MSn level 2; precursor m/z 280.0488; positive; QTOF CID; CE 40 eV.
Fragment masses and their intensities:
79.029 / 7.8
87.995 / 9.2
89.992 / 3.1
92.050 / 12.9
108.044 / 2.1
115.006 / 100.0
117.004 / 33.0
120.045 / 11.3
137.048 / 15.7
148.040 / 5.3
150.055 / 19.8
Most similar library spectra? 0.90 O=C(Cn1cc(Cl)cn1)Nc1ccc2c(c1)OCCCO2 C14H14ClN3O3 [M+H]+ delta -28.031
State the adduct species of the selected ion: [M+H]+
Which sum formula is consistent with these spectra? C12H10ClN3O3
Which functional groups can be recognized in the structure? amide; benzene ring; pyrazole; aryl chloride
Q: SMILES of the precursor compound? O=C(Cn1cc(Cl)cn1)Nc1ccc2c(c1)OCO2
